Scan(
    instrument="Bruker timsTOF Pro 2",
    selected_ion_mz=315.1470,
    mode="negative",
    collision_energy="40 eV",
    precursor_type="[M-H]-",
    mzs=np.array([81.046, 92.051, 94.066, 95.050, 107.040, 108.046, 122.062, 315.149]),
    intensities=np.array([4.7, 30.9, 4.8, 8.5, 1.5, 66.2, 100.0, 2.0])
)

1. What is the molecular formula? C16H20N4O3
2. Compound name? N-[(2S,3S)-2-(1-methyl-1H-pyrazol-5-yl)oxolan-3-yl]-2-(4-methyl-2-oxo-1,2-dihydropyridin-1-yl)acetamide
3. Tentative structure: Cc1ccn(CC(=O)NC2CCOC2c2ccnn2C)c(=O)c1
